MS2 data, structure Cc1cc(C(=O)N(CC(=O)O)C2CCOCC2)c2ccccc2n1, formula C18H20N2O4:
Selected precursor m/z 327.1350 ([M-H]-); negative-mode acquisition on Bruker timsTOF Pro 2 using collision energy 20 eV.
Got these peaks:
mz: 142.0659 | RelativeIntensity: 100.0
mz: 327.1362 | RelativeIntensity: 45.3
mz: 255.1512 | RelativeIntensity: 26.3
mz: 283.1467 | RelativeIntensity: 6.5
mz: 281.1308 | RelativeIntensity: 4.5
Collision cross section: 182.0
